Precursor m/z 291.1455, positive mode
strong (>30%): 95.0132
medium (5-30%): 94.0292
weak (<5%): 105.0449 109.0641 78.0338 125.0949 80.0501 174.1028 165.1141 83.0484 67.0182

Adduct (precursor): [M+H]+. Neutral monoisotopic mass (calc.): 290.1379. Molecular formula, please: C14H18N4O3. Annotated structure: c1coc(C(=O)N2CCOC(c3nc(CCC)n[nH]3)C2)c1. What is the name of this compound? 4-(furan-2-carbonyl)-2-(3-propyl-1H-1,2,4-triazol-5-yl)morpholine. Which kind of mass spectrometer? Bruker timsTOF Pro 2. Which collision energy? 60 eV. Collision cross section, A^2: 165.0.
